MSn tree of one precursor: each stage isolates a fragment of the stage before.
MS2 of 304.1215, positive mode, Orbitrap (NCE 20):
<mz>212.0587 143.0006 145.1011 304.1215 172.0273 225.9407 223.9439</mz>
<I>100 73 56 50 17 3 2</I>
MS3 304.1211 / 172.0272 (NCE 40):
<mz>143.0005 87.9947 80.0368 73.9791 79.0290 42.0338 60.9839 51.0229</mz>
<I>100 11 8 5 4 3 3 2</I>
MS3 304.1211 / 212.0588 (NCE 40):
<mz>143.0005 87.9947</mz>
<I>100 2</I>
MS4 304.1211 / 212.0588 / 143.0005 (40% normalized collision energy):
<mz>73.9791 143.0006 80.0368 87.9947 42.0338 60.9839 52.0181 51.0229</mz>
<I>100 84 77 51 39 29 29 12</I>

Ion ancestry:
C16H19ClN3O+, minus C10H12 gives C6H7ClN3O+
C16H19ClN3O+, minus C7H8 gives C9H11ClN3O+, minus C4H7N gives C5H4ClN2O+
Question: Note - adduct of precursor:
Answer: [M+H]+
Question: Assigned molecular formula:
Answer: C16H18ClN3O
Question: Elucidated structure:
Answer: Cc1ccccc1C1CCCN1C(=O)c1c(Cl)cnn1C
Question: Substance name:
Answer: 4-CHLORO-1-METHYL-5-[2-(2-METHYLPHENYL)PYRROLIDINE-1-CARBONYL]-1H-PYRAZOLE
